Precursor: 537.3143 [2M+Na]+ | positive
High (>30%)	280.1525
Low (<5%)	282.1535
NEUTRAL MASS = 257.1627
FORMULA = C13H23NO4
FRAGMENTS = 280.1525 C13H23NNaO4+
INSTRUMENT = Bruker timsTOF Pro 2
COLLISION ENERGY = 20 eV
CCS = 225.4
